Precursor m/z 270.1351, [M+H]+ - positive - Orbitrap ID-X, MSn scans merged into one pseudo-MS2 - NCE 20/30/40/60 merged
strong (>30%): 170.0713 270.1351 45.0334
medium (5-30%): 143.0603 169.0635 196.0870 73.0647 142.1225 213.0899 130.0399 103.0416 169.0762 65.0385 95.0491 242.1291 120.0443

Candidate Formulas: C14H15N5O (+0.6 ppm), C10H20FNO6 (+1.3 ppm), C11H16FN5O2 (-3.6 ppm); 6 CHNOPSFCl formulas within 5 ppm
Formula: C14H15N5O
Fragments: 73.0647 C4H9O+; 45.0334 C2H5O+
Smiles: CCOCCn1cc(-c2cnc3ccccc3n2)nn1
